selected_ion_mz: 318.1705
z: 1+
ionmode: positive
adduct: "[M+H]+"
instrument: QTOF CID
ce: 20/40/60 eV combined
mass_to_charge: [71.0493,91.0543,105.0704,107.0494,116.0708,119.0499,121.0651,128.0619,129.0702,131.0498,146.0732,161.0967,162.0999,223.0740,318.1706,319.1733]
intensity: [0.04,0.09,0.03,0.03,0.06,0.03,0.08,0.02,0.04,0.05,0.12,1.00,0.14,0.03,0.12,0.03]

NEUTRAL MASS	317.1627
FRAGMENTS	161.0967 C11H13O+, 146.0732 C10H10O+, 121.0651 C8H9O+, 116.0708 C5H10NO2+, 91.0543 C7H7+
FORMULA	C18H23NO4
RDBE	8
GROUPS	carboxylic acid, amide, methoxy, benzene ring, pyrrolidine
SMILES	COc1ccc2c(c1)CCCC2CC(=O)N1CCC(C(=O)O)C1
